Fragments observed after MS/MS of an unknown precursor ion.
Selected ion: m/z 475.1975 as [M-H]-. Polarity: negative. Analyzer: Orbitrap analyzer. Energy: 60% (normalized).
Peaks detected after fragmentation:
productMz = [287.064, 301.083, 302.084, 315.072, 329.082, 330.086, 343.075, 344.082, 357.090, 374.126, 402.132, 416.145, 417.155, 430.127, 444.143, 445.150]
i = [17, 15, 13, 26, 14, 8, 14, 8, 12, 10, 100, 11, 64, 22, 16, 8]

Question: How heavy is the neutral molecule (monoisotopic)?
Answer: 476.2060
Question: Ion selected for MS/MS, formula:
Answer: C26H27N4O5-
Question: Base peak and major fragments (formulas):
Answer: 445.150 C24H21N4O5-, 444.143 C24H20N4O5-, 417.155 C23H21N4O4-
Question: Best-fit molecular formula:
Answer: C26H28N4O5
Question: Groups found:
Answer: amide; methoxy; benzene ring; pyridine; pyrazole
Question: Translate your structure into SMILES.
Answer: c1(OC)ccc(-c2cc(C(=O)NCCCOC)c3c(-c4ccc(OC)cc4)[nH]nc3n2)cc1OC
Question: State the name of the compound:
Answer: 6-(3,4-dimethoxyphenyl)-3-(4-methoxyphenyl)-N-(3-methoxypropyl)-2H-pyrazolo[3,4-b]pyridine-4-carboxamide
